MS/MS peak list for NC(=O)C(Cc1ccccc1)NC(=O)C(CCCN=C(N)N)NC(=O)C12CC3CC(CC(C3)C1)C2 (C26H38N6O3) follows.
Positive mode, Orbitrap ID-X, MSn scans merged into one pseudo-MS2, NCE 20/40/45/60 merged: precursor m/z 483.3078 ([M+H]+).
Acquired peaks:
51.0230	239
67.0542	424
70.0651	478
77.0386	231
93.0699	252
95.0492	260
103.0542	537
112.0869	312
114.1026	675
120.0808	928
135.1169	999
483.3083	320
